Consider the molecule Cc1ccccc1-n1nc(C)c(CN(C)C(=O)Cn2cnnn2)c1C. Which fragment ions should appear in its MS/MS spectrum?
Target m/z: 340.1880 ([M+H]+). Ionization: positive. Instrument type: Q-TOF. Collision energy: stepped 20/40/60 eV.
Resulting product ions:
HIGH (> 30 %) | 199.1236
MID (5–30 %) | 91.0542	115.0545	143.0731	157.0888	158.0965	183.0923	184.0994	340.1888
LOW (≤ 5 %) | 130.0654	142.0656	167.0731
